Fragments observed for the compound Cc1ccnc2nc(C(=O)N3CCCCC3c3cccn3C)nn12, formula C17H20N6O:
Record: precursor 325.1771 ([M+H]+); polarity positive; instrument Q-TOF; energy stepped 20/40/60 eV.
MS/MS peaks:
S (> 30 %): 148.1131 [C10H14N+], 244.1202 [C12H14N5O+], 161.0466 [C7H5N4O+]. M (5–30 %): 94.0663 [C6H8N+], 120.0819 [C8H10N+], 230.1043 [C11H12N5O+], 107.0738 [C7H9N+], 132.0817 [C9H10N+], 93.0469. W (≤ 5 %): 133.0889 [C9H11N+], 117.0708 [C9H9+], 146.0971 [C10H12N+], 91.0553 [C7H7+], 110.0612 [C6H8NO+], 81.0711, 190.0733 [C8H8N5O+].
CCS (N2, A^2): 251.0
